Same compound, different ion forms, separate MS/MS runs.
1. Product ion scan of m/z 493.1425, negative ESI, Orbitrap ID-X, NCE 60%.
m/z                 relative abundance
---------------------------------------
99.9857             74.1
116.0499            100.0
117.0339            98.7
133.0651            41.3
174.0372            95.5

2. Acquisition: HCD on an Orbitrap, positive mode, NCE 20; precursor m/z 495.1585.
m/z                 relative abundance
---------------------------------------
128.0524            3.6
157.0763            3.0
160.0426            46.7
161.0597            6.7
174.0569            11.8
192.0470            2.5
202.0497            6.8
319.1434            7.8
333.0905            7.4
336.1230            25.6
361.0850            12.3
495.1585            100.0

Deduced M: 494.1498 from 493.1425 as [M-H]-, 494.1512 from 495.1585 as [M+H]+.
FORMULA	C26H26N2O6S
FRAGMENTS	from the [M+H]+ precursor, 361.0850 C17H17N2O5S+; 336.1230 C20H18NO4+; 333.0905 C16H17N2O4S+; 319.1434 C20H19N2O2+; 160.0426 C6H10NO2S+
SMILES	C1(=O)C(NC(=O)C(C(=O)Oc2ccc3c(c2)CCC3)c2ccccc2)C2SC(C)(C)C(C(=O)O)N12
NAME	Carindacillin
